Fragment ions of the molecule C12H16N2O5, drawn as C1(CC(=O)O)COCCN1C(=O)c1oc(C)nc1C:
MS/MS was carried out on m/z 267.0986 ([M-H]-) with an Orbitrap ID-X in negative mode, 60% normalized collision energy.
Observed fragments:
Tall (30-100%): m/z 55.0188 96.0456
Medium (5-30%): m/z 54.0348 57.0345
Short (0-5%): m/z 41.0031 41.9984 68.0505 140.0358
